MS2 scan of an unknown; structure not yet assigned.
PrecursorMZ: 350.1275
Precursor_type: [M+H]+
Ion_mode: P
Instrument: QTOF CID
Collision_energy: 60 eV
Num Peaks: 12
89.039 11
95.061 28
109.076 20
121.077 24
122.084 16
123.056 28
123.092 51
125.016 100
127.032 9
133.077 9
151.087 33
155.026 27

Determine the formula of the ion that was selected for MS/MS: C17H21ClN3O3+
Product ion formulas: 155.026 C8H8ClO+; 151.087 C8H11N2O+; 125.016 C7H6Cl+; 123.092 C7H11N2+; 123.056 C6H7N2O+; 121.077 C7H9N2+; 109.076 C6H9N2+; 95.061 C5H7N2+
Predicted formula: C17H20ClN3O3
Functional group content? amide; methoxy; benzene ring; imidazole; aryl chloride
2D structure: COc1cccc(Cl)c1CC(=O)NC1(c2nc(C)c[nH]2)CCOC1
